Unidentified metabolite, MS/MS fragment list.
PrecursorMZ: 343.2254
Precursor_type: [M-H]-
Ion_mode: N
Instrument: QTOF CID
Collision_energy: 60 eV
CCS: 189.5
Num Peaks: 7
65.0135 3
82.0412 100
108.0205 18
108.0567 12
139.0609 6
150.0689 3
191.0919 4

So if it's [M-H]-, the molecule itself is 343.2254 + 1.0073 = 344.2327 Da.
Of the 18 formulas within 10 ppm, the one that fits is C18H28N6O (+0.6 ppm, RDBE 8).
Interpreting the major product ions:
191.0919 C9H11N4O-, loss of C9H16N2
139.0609 C5H7N4O-, loss of C13H20N2
108.0567 C5H6N3-, loss of C13H21N3O
108.0205 C4H2N3O-, loss of C14H25N3
82.0412 C3H4N3-, loss of C15H23N3O
Structural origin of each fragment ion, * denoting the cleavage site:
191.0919 *C1CCCN1CC(=O)Nc1ccnn1*
108.0205 *C(=O)Nc1ccnn1*
82.0412 *Nc1ccnn1*
Note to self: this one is n1(C)nc(C)c(C2CCCN2CC(=O)Nc2ccnn2C(C)C)c1C, C18H28N6O.
